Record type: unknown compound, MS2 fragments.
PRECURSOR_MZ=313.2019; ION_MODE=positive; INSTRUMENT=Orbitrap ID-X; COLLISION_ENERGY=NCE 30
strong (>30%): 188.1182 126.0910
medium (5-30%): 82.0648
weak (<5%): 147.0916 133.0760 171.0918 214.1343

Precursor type [M+H]+; M(neutral) = 313.2019 - 1.0073 = 312.1946 Da.
Candidates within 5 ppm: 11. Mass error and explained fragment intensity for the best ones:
C8H22F2N10O 0.0 ppm, 99%
C18H24N4O -1.2 ppm, 100%
C11H21FN10 +3.7 ppm, 78%
Fragment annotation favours C18H24N4O, with a -1.2 ppm error and RDBE of 9.
With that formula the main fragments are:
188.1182 C11H14N3+, loss of C7H11NO
126.0910 C7H12NO+, loss of C11H13N3
82.0648 C5H8N+, loss of C13H17N3O
Fragment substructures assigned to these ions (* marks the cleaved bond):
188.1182 *Nc1ccccc1-n1nc(C)cc1C
126.0910 *C(=O)CCC1CCNC1
82.0648 *CC1CCNC1
Identified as Cc1cc(C)n(-c2ccccc2NC(=O)CCC2CCNC2)n1 (molecular formula C18H24N4O).
